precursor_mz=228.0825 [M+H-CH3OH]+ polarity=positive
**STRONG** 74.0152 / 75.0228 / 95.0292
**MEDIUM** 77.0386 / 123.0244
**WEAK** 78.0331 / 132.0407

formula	C15H14FNO2
precursor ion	C14H11FNO+
fragments	123.0244 C7H4FO+; 95.0292 C6H4F+; 77.0386 C6H5+; 75.0228 C6H3+; 74.0152 C6H2+
groups	amide, methoxy, benzene ring, aryl fluoride
smiles	COCc1ccc(NC(=O)c2ccccc2F)cc1
instrument	Bruker timsTOF Pro 2
collision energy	60 eV
ccs	142.1
